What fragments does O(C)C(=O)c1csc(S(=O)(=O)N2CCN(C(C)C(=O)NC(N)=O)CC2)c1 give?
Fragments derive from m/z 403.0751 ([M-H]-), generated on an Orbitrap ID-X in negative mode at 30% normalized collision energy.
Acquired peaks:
Intermediate (5 to 30%): 141.001, 204.963, 219.974, 289.032, 317.063, 343.042. Dominant (over 30%): 41.998, 360.069.
